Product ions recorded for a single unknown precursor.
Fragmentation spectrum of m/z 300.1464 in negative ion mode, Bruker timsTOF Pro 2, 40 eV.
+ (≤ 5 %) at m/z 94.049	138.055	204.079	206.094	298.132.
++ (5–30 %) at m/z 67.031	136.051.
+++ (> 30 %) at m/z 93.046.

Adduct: [M-H]-
Molecular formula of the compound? C15H19N5O2
Predicted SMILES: C1C(Cn2cccn2)CC(O)C1NC(=O)c1ccnnc1C
